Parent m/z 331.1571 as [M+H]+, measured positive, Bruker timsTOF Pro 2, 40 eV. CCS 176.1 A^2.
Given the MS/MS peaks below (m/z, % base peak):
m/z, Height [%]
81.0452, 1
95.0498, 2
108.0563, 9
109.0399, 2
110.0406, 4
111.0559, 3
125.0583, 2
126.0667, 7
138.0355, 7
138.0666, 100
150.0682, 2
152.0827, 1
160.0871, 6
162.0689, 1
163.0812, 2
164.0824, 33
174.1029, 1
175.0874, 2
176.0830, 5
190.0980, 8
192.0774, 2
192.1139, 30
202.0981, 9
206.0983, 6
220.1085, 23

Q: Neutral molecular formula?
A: C17H19FN4O2
Q: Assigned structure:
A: C(=O)(Nc1cccc(F)c1)C1CCN(c2nccnc2OC)CC1
